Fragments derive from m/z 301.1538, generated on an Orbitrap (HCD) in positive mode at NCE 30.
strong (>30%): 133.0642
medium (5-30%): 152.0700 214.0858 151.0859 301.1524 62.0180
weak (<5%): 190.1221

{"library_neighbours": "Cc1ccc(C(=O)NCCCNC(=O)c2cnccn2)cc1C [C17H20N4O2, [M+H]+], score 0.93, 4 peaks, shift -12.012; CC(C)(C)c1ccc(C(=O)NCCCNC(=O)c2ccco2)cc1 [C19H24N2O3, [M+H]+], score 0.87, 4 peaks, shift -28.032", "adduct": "[M+H]+", "neutral_mass": "300.1474", "candidate_formulas": "C14H24ClF3O (-0.8 ppm), C17H20N2O3 (-2.9 ppm), C11H25ClN2O5 (+4.4 ppm), C10H25N2O6P (+5.0 ppm); 15 CHNOPSFCl formulas within 5 ppm", "formula": "C17H20N2O3", "fragments": "214.0858 C13H12NO2+; 190.1221 C12H16NO+; 152.0700 C8H10NO2+; 151.0859 C8H11N2O+; 133.0642 C9H9O+", "rdbe": "9", "smiles": "Cc1ccc(C(=O)NCCCNC(=O)c2ccco2)cc1C"}
